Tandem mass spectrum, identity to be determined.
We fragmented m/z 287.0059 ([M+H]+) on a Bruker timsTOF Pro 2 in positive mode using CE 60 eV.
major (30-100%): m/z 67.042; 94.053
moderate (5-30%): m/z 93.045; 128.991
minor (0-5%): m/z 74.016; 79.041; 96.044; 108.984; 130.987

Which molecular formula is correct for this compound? C11H8ClFN2O2S
What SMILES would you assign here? O=S(=O)(Nc1ccncc1)c1cc(F)cc(Cl)c1
Compound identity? 3-chloro-5-fluoro-N-(pyridin-4-yl)benzene-1-sulfonamide
